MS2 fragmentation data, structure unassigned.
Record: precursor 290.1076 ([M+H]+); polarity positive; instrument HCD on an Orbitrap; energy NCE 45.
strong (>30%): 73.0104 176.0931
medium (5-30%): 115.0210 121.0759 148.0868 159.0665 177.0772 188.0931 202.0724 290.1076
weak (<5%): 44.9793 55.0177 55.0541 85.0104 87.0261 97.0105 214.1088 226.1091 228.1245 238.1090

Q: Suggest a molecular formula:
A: C13H15N5OS
Q: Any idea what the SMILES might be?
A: C(=O)(CC1CSC1)Nc1cc(-c2n[nH]c(C)n2)ccn1
